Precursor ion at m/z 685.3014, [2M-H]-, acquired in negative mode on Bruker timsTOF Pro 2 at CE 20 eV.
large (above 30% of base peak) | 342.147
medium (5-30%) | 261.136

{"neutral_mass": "343.1532", "formula": "C18H21N3O4"}
